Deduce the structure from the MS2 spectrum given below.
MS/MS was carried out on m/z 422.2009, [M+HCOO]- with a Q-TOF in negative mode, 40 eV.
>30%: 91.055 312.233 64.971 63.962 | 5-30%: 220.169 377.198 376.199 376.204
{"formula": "C21H31NO3S", "smiles": "O=C(CC1CCS(=O)(=O)C1)NC(Cc1ccccc1)CC1CCCCC1", "name": "N-(1-cyclohexyl-3-phenylpropan-2-yl)-2-(1,1-dioxo-1lambda6-thiolan-3-yl)acetamide"}
